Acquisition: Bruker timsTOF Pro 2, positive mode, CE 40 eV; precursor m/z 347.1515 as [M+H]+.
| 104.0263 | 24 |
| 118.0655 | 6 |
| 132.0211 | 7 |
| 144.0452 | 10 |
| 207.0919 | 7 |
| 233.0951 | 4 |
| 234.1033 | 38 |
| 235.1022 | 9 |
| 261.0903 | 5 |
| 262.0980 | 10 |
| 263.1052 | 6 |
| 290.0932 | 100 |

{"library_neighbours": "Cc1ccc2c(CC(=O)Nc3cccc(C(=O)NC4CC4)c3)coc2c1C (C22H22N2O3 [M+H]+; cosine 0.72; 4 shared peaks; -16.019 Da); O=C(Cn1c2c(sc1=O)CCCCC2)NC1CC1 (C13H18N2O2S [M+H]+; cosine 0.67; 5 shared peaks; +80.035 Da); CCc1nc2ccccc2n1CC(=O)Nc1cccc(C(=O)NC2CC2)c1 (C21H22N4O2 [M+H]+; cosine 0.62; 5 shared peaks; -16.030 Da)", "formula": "C20H18N4O2", "smiles": "O=C(Nc1cccc(-n2ccnc2)c1)c1ccc(C(=O)NC2CC2)cc1", "name": "N1-cyclopropyl-N4-[3-(1H-imidazol-1-yl)phenyl]benzene-1,4-dicarboxamide"}
